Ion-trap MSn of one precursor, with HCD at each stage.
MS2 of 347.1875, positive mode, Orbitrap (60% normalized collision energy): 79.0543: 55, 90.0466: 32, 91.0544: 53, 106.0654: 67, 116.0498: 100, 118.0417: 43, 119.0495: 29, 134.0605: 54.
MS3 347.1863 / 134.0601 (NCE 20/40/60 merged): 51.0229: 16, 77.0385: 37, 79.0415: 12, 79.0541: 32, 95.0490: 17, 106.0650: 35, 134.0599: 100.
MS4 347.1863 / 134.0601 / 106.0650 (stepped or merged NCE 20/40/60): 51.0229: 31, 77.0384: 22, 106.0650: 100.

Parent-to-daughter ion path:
C21H23N4O+, minus C13H15N3 gives C8H8NO+, minus CO gives C7H8N+
Selected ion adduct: [M+H]+
Anyone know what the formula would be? C21H22N4O
Please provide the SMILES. CC(C)c1ccc(C=NNC(=O)c2cccc(Cn3cccn3)c2)cc1
